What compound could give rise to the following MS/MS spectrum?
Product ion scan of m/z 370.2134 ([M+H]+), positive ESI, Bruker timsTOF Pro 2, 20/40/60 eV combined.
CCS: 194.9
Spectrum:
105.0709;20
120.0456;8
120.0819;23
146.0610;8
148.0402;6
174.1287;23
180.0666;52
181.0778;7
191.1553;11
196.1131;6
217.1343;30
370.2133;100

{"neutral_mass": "369.2052", "precursor_ion": "C21H28N3O3+", "fragments": "217.1343 C13H17N2O+, 191.1553 C12H19N2+, 180.0666 C9H10NO3+, 174.1287 C12H16N+, 146.0610 C9H8NO+, 120.0819 C8H10N+, 120.0456 C7H6NO+, 105.0709 C8H9+", "formula": "C21H27N3O3", "rdbe": "10", "groups": "ester; amide; methoxy; tertiary amine; benzene ring; pyrrolidine", "smiles": "COC(=O)c1c(C)[nH]c(C(=O)NCc2ccccc2CN2CCCC2)c1C"}
